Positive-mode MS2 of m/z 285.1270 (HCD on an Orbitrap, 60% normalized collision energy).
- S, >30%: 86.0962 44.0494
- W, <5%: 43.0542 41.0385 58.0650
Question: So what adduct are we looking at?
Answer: [M+H]+
Question: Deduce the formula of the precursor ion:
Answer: C13H21N2O3S+
Question: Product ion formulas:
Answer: 86.0962 C5H12N+; 44.0494 C2H6N+; 43.0542 C3H7+; 41.0385 C3H5+
Question: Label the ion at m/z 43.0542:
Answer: C3H7+
Question: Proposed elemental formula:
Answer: C13H20N2O3S
Question: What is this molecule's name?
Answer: Articaine
Question: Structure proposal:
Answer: CCCNC(C)C(=O)Nc1c(C)csc1C(=O)OC
